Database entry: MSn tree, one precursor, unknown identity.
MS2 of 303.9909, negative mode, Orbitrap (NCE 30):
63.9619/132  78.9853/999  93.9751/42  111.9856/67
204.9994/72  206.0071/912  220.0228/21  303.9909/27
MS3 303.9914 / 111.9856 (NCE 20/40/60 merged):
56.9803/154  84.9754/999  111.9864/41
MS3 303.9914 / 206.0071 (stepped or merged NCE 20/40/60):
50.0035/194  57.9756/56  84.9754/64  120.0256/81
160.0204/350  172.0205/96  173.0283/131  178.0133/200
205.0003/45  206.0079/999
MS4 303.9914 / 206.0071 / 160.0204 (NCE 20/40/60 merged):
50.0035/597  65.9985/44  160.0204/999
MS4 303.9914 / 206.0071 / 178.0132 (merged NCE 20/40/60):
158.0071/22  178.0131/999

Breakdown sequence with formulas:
C11H8F2NO3S2-, minus CH3FO2S gives C10H5FNOS-, minus CH2S gives C9H3FNO-
C11H8F2NO3S2-, minus CH3FO2S gives C10H5FNOS-, minus CO gives C9H5FNS-
1. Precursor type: [M-H]-
2. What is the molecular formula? C11H9F2NO3S2
3. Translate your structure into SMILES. CS(=O)(=O)Nc1sccc1Oc1ccc(F)cc1F
